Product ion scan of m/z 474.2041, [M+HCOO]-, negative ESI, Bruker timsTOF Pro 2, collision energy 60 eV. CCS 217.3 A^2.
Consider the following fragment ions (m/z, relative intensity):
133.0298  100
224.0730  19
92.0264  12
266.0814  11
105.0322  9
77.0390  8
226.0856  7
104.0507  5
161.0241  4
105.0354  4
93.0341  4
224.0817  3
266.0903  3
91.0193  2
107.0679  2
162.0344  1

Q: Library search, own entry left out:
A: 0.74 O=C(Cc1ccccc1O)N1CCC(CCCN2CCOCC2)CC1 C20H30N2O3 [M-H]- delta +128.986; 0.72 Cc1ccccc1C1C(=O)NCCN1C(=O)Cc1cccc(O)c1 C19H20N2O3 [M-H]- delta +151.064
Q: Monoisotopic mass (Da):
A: 429.2052
Q: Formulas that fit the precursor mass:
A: C17H36ClN3O5S (-1.2 ppm), C17H29FN7O3P (+1.3 ppm), C26H27N3O3 (+1.5 ppm); 109 CHNOPSFCl formulas within 10 ppm
Q: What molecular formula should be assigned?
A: C26H27N3O3
Q: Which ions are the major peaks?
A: 266.0814 C16H12NO3-, 224.0730 C14H10NO2-, 133.0298 C8H5O2-
Q: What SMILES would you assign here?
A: O=C(NCc1ccccc1)c1cccc(OCC(=O)N2CCN(c3ccccc3)CC2)c1
Q: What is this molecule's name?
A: N-benzyl-3-[2-oxo-2-(4-phenylpiperazin-1-yl)ethoxy]benzamide
